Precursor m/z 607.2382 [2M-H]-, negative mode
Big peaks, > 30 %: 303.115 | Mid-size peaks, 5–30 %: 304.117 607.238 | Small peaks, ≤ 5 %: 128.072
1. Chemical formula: C16H17FN2O3
2. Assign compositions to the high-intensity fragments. 303.115 C16H16FN2O3-
3. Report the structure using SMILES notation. c1cc2c(CC(=O)N3CCC(C)(C(=O)O)C3)c[nH]c2cc1F
4. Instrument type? Bruker timsTOF Pro 2
5. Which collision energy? 20 eV
6. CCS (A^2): 235.8
